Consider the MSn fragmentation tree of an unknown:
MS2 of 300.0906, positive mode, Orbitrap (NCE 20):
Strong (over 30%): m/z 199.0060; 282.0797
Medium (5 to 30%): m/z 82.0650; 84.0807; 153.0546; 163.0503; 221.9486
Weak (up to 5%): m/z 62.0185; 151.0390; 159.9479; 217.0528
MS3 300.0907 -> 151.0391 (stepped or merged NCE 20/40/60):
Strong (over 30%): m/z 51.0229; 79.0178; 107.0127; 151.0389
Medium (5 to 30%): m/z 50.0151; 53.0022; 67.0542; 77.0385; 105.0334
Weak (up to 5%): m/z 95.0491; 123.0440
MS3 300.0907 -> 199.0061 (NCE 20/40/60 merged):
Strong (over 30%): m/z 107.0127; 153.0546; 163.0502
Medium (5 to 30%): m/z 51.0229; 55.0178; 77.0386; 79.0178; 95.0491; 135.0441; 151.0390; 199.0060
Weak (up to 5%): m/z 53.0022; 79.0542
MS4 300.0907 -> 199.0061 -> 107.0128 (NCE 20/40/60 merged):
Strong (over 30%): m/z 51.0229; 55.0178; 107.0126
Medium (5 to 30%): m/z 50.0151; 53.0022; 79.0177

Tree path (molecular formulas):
C13H18NO5S+ -(C5H11NO)-> C8H7O4S+ -(C2H4O2S)-> C6H3O2+
1. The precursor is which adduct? [M+H]+
2. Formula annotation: C13H17NO5S
3. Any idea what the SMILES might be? CC1(O)CCN(S(=O)(=O)c2ccc3c(c2)OCCO3)C1
